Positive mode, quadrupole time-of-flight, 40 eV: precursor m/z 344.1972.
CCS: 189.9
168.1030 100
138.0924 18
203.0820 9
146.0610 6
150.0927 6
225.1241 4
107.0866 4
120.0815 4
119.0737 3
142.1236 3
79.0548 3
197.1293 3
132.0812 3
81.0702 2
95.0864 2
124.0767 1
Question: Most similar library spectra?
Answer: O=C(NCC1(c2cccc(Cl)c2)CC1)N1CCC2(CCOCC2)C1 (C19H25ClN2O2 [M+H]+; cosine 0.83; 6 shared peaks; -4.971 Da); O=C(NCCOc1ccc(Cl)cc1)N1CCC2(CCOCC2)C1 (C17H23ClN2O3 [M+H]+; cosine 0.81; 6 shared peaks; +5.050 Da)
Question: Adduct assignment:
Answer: [M+H]+
Question: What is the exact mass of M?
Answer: 343.1896
Question: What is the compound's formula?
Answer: C19H25N3O3
Question: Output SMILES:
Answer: O=C(NCC(=O)N1CCc2ccccc21)N1CCC2(CCOCC2)C1
Question: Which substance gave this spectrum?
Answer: N-[2-(2,3-dihydro-1H-indol-1-yl)-2-oxoethyl]-8-oxa-2-azaspiro[4.5]decane-2-carboxamide
